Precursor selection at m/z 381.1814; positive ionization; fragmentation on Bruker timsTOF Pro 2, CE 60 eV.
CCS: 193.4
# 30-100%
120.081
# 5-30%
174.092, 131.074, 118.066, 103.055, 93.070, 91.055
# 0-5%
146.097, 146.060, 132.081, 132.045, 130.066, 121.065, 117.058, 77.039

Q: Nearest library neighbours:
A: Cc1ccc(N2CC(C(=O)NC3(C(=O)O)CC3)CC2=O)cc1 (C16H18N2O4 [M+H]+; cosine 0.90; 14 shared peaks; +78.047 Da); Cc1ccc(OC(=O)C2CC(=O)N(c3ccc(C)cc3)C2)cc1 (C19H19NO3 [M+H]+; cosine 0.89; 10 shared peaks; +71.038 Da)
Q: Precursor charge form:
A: [M+H]+
Q: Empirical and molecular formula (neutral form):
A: C22H24N2O4
Q: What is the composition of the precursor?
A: C22H25N2O4+
Q: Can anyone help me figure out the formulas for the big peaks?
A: 131.074 C9H9N+; 120.081 C8H10N+; 118.066 C8H8N+; 103.055 C8H7+; 91.055 C7H7+
Q: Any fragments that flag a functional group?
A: 120.081 = phenylalanine immonium, 91.055 = benzyl/tropylium, 77.039 = phenyl
Q: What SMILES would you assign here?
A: COC(=O)C(Cc1ccccc1)NC(=O)C1CC(=O)N(c2ccc(C)cc2)C1
